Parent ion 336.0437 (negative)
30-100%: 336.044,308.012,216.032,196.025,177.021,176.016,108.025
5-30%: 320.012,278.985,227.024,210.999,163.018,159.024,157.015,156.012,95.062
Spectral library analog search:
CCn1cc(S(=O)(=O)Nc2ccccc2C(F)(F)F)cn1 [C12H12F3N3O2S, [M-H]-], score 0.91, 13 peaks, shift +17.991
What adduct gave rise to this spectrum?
[M-H]-
Possible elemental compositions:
C12H11F4N3O2S (+0.5 ppm), C10H18Cl2FNO6 (+4.3 ppm), C13H7N9OS (+4.6 ppm), C8H20ClN3O5S2 (-6.9 ppm); 101 CHNOPSFCl formulas within 10 ppm
Formula:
C12H11F4N3O2S
Major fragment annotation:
308.012 C10H6F4N3O2S-; 108.025 C6H3FN-; 95.062 C5H7N2-
Deduced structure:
c1(NS(=O)(=O)c2cnn(CC)c2)ccc(F)cc1C(F)(F)F
Which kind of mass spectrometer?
Bruker timsTOF Pro 2
CE:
40 eV
CCS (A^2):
165.5
